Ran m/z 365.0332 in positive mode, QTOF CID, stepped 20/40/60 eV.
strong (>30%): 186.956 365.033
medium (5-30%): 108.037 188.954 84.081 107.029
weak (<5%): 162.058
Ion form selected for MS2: [M+H]+. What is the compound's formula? C13H18BrFN2O2S. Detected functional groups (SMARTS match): secondary amine, sulfonamide, benzene ring, piperidine, aryl fluoride, aryl bromide. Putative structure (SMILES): CS(=O)(=O)N1CCC(NCc2ccc(F)cc2Br)CC1.
